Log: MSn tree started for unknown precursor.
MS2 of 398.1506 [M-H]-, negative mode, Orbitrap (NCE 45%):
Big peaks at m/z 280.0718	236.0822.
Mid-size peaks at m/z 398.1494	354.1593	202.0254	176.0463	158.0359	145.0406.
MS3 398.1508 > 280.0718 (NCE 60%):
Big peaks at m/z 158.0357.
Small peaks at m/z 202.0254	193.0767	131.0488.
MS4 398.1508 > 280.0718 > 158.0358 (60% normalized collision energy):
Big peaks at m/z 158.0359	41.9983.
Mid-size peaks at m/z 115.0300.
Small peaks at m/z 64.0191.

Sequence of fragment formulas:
C24H20N3O3- -(C9H10)-> C15H10N3O3- -(C7H6O2)-> C8H4N3O-
formula: C24H21N3O3
smiles: O=C(O)c1ccc2c(c1)nc(NC(=O)c1ccccc1)n2CCCc1ccccc1
